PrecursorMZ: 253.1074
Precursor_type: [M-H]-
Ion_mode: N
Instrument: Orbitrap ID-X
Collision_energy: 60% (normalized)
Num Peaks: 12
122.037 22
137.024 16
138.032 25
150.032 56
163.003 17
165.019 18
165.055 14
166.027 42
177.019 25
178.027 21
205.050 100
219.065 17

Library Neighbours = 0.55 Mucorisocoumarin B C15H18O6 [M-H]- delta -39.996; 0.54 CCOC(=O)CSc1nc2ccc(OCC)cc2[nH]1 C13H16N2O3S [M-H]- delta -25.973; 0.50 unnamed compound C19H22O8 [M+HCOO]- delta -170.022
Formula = C13H18O5
Np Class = Polyketides > Phloroglucinols > Acyl phloroglucinols
Smiles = OCCc1c(O)cc(OC)c(C(=O)CCC)c1O
Name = Phomalone
Reported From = Leptosphaeria etheridgei
